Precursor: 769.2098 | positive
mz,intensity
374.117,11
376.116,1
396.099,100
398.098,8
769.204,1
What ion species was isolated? [2M+Na]+. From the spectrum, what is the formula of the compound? C18H19N3O4S. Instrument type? Bruker timsTOF Pro 2. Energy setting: 20 eV. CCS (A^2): 272.3.
